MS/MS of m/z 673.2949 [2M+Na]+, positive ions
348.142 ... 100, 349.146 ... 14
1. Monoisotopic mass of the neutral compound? 325.1525
2. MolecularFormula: C16H23NO6
3. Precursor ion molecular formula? C32H46N2NaO12+
4. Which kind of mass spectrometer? Bruker timsTOF Pro 2
5. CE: 20 eV
6. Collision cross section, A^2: 237.7
